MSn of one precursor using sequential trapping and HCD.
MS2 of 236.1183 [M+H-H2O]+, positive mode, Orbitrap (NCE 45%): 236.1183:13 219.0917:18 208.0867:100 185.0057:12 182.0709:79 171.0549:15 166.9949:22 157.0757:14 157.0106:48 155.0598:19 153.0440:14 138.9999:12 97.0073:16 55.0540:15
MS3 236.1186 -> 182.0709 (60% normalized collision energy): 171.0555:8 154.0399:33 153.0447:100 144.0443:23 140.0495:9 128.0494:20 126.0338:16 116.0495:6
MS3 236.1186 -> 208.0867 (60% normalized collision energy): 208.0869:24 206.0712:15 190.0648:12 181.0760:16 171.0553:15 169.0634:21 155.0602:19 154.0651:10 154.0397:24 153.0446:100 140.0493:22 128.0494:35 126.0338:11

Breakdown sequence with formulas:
C15H14N3+ -(C4H6)-> C11H8N3+
C15H14N3+ -(C2H4)-> C13H10N3+
1. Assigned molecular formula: C15H15N3O
2. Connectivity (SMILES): N#Cc1cc2ccccc2nc1N1CCC(O)CC1
